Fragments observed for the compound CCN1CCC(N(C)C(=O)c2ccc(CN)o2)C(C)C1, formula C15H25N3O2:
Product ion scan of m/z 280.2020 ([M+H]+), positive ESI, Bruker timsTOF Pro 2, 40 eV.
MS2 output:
ProductMz | 69.0705 | 79.0549 | 84.0821 | 97.0901 | 98.0981 | 107.0863 | 109.0883 | 110.0972 | 124.1111 | 126.1278 | 130.0650 | 145.0776 | 150.1036
Height | 32 | 7 | 8 | 9 | 13 | 8 | 5 | 5 | 15 | 100 | 4 | 3 | 3
Collision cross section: 167.5
